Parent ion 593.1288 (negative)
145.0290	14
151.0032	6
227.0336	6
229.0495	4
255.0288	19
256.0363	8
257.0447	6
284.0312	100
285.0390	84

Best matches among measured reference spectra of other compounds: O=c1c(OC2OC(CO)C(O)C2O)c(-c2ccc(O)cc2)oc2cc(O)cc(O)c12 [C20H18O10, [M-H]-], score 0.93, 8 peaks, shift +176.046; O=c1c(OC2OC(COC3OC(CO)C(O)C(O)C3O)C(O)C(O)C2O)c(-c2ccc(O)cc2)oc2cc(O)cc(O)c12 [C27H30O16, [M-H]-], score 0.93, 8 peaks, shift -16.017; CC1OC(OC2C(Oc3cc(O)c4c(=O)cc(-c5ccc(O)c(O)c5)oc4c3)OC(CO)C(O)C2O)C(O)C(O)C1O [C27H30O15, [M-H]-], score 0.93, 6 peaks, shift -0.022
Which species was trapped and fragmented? [M-H]-
Molecular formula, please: C30H26O13
Precursor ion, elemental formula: C30H25O13-
Which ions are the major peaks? 285.0390 C15H9O6-, 284.0312 C15H8O6-, 255.0288 C14H7O5-
Which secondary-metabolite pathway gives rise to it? Shikimates and Phenylpropanoids > Flavonoids
In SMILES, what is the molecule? O=C(C=Cc1ccc(O)cc1)OCC1OC(Oc2c(-c3ccc(O)cc3)oc3cc(O)cc(O)c3c2=O)C(O)C(O)C1O
What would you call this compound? Tiliroside
MS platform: Orbitrap ID-X
Collision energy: NCE 45
